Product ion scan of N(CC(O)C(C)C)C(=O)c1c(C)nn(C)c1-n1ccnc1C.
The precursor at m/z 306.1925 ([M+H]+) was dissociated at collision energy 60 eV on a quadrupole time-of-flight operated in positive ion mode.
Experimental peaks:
{80.0497, 404} C5H6N+
{93.0455, 475} C5H5N2+
{107.0609, 450} C6H7N2+
{118.0337, 507}
{119.0497, 682}
{134.0721, 983} C7H8N3+
{162.0672, 1000} C8H8N3O+
{175.0986, 510} C9H11N4+
